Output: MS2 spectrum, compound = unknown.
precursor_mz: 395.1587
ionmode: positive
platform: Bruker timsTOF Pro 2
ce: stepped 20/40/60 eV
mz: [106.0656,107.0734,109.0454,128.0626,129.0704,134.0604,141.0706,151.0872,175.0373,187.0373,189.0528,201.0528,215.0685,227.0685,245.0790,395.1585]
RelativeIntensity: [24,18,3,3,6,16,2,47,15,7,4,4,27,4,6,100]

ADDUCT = [M+H]+
FRAGMENTS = 215.0685 C11H10F3O+, 175.0373 C8H6F3O+, 134.0604 C8H8NO+, 107.0734 C7H9N+, 106.0656 C7H8N+
FORMULA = C20H21F3N2O3
SMILES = Cc1ccncc1CC(=O)NC1(c2cccc(OC(F)(F)F)c2)CCOCC1
NAME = 2-(4-methylpyridin-3-yl)-N-{4-[3-(trifluoromethoxy)phenyl]oxan-4-yl}acetamide
